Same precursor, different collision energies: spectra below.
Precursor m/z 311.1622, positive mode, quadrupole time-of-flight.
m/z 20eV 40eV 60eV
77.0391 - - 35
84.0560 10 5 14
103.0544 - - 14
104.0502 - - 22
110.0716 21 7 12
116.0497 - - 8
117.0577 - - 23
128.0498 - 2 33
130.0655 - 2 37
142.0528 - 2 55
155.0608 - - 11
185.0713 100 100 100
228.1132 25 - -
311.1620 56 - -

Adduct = [M+H]+
Formula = C16H18N6O
Smiles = Cc1cn(-c2ccccc2)nc1C(=O)NC(C)c1nncn1C
